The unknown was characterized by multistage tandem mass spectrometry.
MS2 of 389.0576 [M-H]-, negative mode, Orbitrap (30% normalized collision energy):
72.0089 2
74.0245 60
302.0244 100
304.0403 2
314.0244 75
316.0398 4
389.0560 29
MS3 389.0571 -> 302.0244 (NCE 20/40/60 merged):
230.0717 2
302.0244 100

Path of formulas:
C18H15Cl2N4O2- -(C3H5NO2)-> C15H10Cl2N3-
Formula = C18H16Cl2N4O2
Smiles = Nc1ccc(-c2cc(Cl)c(Cl)c3[nH]c4c(c23)CN(C(=O)CO)CC4)cn1
